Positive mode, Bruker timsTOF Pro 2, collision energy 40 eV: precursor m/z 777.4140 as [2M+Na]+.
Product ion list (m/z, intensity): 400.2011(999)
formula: C20H28FN3O3
precursor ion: C40H56F2N6NaO6+
fragments: 400.2011 C20H28FN3NaO3+
